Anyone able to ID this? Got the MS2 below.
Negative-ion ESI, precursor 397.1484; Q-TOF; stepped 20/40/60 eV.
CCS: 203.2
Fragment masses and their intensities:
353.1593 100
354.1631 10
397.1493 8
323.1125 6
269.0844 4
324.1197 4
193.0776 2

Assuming [M-H]-, what neutral mass results? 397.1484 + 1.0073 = 398.1557 Da.
130 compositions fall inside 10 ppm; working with C21H20F2N4O2 (+0.6 ppm; RDBE 13).
Fragment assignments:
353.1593 C20H19F2N4-, loss of carbon dioxide (CO2)
323.1125 C18H13F2N4-, loss of C3H6O2
Candidate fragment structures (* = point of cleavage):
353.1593 *c1c2c(nc3ccccc13)C(=Cc1cn(C)nc1C(F)F)CN(CC)C2
323.1125 *c1c2c(nc3ccccc13)C(=Cc1cn(C)nc1C(F)F)CN(*)C2
The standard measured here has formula C21H20F2N4O2 and structure CCN1CC(=Cc2cn(C)nc2C(F)F)c2nc3ccccc3c(C(=O)O)c2C1.
Because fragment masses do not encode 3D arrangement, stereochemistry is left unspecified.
